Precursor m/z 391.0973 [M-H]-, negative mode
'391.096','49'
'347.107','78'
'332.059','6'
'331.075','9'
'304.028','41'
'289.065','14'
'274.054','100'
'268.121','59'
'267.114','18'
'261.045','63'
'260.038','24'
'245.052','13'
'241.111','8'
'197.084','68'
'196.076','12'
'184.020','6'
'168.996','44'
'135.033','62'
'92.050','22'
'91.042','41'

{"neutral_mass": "392.1042", "formula": "C18H20N2O6S", "fragments": "347.107 C17H19N2O4S-, 274.054 C14H12NO3S-, 135.033 C7H5NO2-", "groups": "carboxylic acid; amide; methoxy; aniline nitrogen; sulfonamide; benzene ring", "smiles": "COc1ccc(CCNC(C)=O)cc1S(=O)(=O)Nc1ccc(C(=O)O)cc1", "instrument": "Bruker timsTOF Pro 2", "collision_energy": "40 eV", "ccs": "185.1"}
